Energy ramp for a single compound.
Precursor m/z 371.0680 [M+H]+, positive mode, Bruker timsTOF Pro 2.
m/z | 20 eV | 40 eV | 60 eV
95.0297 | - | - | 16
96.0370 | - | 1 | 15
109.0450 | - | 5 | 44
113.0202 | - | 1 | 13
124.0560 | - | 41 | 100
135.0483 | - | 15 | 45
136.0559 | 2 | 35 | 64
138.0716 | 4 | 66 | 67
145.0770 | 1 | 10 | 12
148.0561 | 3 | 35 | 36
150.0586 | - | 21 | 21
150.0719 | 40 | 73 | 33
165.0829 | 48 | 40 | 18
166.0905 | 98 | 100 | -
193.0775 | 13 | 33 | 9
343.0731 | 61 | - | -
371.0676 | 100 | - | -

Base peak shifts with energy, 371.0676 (C16H14F3N2O3S+) first, then 124.0560 (C7H7FN+) at the top of the ramp.
Question: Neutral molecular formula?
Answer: C16H13F3N2O3S
Question: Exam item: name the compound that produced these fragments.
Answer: 4-(2,6-difluorobenzenesulfonyl)-1-(3-fluorophenyl)piperazin-2-one
Question: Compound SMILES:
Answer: O=C1CN(S(=O)(=O)c2c(F)cccc2F)CCN1c1cccc(F)c1
